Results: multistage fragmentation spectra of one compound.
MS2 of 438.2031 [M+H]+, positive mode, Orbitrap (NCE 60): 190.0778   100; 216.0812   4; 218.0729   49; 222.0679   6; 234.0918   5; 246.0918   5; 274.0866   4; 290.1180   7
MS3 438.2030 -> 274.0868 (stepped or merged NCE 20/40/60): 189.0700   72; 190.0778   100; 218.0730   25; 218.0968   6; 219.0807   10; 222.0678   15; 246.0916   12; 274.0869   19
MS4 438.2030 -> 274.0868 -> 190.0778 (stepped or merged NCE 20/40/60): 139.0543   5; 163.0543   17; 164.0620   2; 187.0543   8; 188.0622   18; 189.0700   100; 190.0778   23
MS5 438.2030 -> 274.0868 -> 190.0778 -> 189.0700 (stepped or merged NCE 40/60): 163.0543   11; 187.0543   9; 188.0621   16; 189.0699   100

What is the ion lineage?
C24H28N3O5+ -(C6H16N2O3)-> C18H12NO2+ -(C3H2NO2)-> C15H10+ -(H)-> C15H9+
Elemental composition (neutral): C24H27N3O5. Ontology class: Benzene and substituted derivatives / Benzoic acids and derivatives. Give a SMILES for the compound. C(#Cc1ccc(C(=O)NC(C(=O)NO)C(C)O)cc1)c1ccc(CN2CCOCC2)cc1.
